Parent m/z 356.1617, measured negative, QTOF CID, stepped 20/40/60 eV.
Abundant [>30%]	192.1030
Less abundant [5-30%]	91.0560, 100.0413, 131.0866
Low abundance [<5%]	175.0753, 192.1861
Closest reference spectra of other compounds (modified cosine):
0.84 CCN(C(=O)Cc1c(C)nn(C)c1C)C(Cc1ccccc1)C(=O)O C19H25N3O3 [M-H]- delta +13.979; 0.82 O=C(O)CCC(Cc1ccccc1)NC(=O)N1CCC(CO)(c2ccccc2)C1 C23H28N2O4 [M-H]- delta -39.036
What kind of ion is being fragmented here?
[M-H]-
Formula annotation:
C19H23N3O4
Which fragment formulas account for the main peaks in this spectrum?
192.1030 C11H14NO2-, 131.0866 C10H11-, 100.0413 C4H6NO2-, 91.0560 C7H7-
Total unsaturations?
10
Inferred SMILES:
Cc1cc(=O)n(C)cc1NC(=O)NC(CCC(=O)O)Cc1ccccc1
Name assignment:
4-{[(1,4-dimethyl-6-oxo-1,6-dihydropyridin-3-yl)carbamoyl]amino}-5-phenylpentanoic acid
